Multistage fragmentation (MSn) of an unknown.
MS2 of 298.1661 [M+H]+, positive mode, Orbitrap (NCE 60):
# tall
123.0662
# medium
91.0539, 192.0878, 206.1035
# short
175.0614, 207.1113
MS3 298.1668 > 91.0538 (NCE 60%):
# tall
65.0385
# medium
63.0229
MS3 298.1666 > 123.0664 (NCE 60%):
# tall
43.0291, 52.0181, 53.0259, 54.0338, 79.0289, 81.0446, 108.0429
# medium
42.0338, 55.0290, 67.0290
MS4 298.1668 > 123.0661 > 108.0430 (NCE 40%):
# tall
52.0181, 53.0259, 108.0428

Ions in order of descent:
C16H20N5O+ -(C9H13N5O)-> C7H7+
C16H20N5O+ -(C11H13NO)-> C5H7N4+ -(CH3)-> C4H4N4+
1. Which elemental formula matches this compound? C16H19N5O
2. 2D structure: Cn1ncc(-c2noc(C(C)(C)Cc3ccccc3)n2)c1N
